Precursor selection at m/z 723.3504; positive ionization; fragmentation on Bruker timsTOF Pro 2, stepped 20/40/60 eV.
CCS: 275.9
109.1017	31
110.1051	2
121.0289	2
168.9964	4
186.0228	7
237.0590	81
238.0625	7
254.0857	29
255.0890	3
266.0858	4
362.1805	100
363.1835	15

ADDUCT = [2M+H]+
FORMULA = C20H27NO3S
FRAGMENTS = 254.0857 C12H16NO3S+, 237.0590 C12H13O3S+, 109.1017 C8H13+
GROUPS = amide; sulfone; benzene ring
SMILES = O=S(=O)(c1ccc(C(=O)NCC2(C3CC3)CCC2)cc1)C1CCCC1
